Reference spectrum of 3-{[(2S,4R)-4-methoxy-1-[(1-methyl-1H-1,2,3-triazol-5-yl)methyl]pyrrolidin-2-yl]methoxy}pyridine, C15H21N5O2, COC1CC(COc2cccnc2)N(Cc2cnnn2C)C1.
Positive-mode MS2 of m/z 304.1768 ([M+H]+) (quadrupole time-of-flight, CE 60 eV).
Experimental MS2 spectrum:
>30%: m/z 68.0505 [C4H6N+]; 80.0506 [C5H6N+]; 96.0563 [C4H6N3+]
5-30%: m/z 77.0396; 79.0548 [C6H7+]; 82.0297; 82.0659 [C5H8N+]; 94.0656 [C6H8N+]; 95.0607; 97.0535; 98.0601 [C5H8NO+]; 106.0653 [C7H8N+]
Ion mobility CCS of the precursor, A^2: 167.5
